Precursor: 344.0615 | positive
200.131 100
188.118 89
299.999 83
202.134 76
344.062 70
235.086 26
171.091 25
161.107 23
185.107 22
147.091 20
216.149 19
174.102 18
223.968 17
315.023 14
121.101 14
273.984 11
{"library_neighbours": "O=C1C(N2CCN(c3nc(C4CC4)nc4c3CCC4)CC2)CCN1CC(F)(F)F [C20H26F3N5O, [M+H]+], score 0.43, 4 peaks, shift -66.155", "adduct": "[M+H]+", "formula": "C13H18IN3", "fragments": "299.999 C10H11IN3+; 200.131 C13H16N2+; 188.118 C11H14N3+", "name": "3-iodo-2,5-dimethyl-7-(pentan-3-yl)pyrazolo[1,5-a]pyrimidine", "smiles": "Cc1cc(C(CC)CC)n2nc(C)c(I)c2n1", "instrument": "Orbitrap ID-X", "collision_energy": "NCE 45%"}
